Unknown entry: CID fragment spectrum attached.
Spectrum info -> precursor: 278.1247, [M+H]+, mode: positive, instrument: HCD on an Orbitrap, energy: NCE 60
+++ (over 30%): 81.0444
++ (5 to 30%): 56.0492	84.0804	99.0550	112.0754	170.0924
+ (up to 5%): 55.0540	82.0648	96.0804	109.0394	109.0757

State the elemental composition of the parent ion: C12H16N5O3+. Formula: C12H15N5O3. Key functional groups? amide; piperidine; pyrazole. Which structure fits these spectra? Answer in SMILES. O=C(Cc1ccn[nH]1)N1CCC(c2n[nH]c(=O)o2)CC1.
